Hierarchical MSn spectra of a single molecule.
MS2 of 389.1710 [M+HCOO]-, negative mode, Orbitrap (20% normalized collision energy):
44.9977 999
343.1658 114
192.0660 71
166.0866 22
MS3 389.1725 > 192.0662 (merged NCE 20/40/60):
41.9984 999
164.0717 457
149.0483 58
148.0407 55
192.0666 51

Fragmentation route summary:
C20H25N2O6- -(C10H15NO3)-> C10H10NO3-
{"formula": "C19H24N2O4", "smiles": "COc1cccc(C(O)CNC(=O)NC(C)c2cccc(OC)c2)c1"}
